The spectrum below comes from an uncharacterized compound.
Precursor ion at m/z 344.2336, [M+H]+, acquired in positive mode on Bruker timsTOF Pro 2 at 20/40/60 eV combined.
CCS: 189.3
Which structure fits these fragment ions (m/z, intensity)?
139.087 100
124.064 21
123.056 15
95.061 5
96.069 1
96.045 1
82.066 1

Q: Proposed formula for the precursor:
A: C20H30N3O2+
Q: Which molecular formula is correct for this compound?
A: C20H29N3O2
Q: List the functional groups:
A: methoxy; tertiary amine; benzene ring; piperidine; pyrazole
Q: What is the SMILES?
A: COc1c(CN2CCC(OCc3ccccc3C)CC2)c(C)nn1C
